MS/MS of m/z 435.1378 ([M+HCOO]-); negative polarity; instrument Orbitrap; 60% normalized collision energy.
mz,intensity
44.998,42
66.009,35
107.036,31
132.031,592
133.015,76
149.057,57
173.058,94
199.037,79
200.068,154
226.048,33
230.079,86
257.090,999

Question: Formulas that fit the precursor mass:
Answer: C15H18N8O5 (-1.1 ppm), C14H26Cl2F2N4O2 (-1.3 ppm), C14H31ClN2O4S2 (-4.6 ppm); 66 CHNOPSFCl formulas within 5 ppm
Question: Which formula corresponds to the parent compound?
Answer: C15H18N8O5
Question: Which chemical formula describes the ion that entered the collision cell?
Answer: C16H19N8O7-
Question: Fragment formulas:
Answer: 226.048 C9H4N7O-, 132.031 C5H2N5-
Question: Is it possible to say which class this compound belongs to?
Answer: Nucleosides, nucleotides, and analogues > Purine nucleosides
Question: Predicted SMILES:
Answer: CNC(=O)c1cnn(-c2nc(N)c3ncn(C4OC(CO)C(O)C4O)c3n2)c1
Question: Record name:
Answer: Regadenoson
